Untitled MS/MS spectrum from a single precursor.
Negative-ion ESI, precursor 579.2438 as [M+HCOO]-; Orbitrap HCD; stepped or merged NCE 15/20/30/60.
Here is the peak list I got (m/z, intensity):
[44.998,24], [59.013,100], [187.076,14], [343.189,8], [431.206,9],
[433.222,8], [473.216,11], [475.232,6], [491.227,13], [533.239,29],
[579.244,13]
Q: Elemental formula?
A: C28H38O10
Q: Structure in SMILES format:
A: C=C1CC2C3(C)C(OC(C)=O)CC(=O)OC(C)(C)C3C(O)C(OC(C)=O)C2(C)C2C(=O)OC(C)C(=O)C12C
